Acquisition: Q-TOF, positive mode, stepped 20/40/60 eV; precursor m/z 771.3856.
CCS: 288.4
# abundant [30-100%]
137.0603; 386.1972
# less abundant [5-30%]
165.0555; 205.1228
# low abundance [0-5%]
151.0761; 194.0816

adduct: [2M+H]+
formula: C22H27NO5
fragments: 386.1972 C22H28NO5+; 205.1228 C13H17O2+; 137.0603 C8H9O2+
smiles: COc1cc(OC)cc(C(=O)NCc2ccc(OC3CCCC3)c(OC)c2)c1
